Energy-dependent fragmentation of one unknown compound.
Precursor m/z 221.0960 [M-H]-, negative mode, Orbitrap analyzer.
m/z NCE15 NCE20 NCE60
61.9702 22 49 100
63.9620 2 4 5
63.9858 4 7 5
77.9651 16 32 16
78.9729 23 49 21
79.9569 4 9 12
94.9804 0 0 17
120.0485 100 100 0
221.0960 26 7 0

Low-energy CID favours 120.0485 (C4H10NOS-), whereas high-energy CID favours 61.9702 (NOS-).
1. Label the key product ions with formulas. 120.0485 C4H10NOS-, 79.9569 O3S-, 61.9702 NOS-
2. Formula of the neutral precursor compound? C8H18N2O3S
3. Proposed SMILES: CCCCS(=N)(=O)CCC(N)C(=O)O
